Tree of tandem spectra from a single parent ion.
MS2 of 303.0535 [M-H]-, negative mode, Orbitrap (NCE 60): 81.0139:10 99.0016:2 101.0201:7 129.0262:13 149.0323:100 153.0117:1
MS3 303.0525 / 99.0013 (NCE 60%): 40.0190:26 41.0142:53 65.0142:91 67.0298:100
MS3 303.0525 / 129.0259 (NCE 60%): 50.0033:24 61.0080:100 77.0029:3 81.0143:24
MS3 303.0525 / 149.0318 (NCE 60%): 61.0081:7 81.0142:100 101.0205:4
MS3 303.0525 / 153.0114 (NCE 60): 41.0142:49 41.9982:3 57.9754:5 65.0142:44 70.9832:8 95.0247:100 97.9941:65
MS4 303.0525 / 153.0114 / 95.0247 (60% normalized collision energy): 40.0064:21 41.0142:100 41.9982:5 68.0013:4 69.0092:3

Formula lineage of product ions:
C11H10F3N4OS-, minus C8H7F3N2O gives C3H3N2S-
{"formula": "C11H11F3N4OS", "smiles": "Cc1cc(C(F)(F)F)nn1CCC(=O)Nc1nccs1"}
